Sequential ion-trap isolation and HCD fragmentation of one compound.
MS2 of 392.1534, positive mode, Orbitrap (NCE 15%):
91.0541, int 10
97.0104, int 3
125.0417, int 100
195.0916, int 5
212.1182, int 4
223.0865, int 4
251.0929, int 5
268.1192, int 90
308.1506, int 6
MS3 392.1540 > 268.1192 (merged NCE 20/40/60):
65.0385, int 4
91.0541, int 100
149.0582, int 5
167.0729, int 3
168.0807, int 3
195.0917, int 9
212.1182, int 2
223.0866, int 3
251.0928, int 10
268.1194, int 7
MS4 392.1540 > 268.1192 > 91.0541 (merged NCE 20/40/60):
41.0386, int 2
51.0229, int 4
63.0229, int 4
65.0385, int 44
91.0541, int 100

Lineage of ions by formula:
C21H22N5OS+ -(C7H8S)-> C14H14N5O+ -(C7H7N5O)-> C7H7+
Q: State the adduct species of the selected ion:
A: [M+H]+
Q: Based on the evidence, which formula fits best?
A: C21H21N5OS
Q: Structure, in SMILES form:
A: C(CC)(NC(=O)c1nnn(Cc2ccccc2)c1-n1cccc1)c1cccs1
